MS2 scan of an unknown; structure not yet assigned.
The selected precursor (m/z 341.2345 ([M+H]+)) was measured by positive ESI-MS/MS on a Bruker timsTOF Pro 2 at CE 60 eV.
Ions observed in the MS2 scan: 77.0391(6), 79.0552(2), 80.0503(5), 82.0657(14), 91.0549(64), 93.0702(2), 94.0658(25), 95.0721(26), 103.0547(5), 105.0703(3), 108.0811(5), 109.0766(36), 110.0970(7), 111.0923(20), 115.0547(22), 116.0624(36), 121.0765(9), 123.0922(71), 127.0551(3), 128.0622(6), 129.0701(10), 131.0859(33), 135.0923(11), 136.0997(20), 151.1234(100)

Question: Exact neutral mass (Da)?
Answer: 340.2263
Question: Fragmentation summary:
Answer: 151.1234 C9H15N2+, 123.0922 C7H11N2+, 91.0549 C7H7+
Question: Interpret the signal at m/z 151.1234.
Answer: C9H15N2+
Question: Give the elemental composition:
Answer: C20H28N4O
Question: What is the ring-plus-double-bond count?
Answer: 9
Question: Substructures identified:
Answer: urea, benzene ring, pyrazole
Question: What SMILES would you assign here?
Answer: Cc1nn(C)c(C)c1CC(C)NC(=O)NCc1ccc(C2CC2)cc1
